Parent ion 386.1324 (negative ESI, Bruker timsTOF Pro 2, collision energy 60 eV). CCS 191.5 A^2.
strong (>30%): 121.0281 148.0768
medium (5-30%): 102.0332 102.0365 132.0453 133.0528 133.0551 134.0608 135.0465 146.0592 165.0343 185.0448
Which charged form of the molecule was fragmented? [M-H]-. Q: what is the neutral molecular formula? C20H19F2N3O3. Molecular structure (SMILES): N#Cc1cccc(CNC(=O)N2CCOC(c3cccc(OC(F)F)c3)C2)c1.
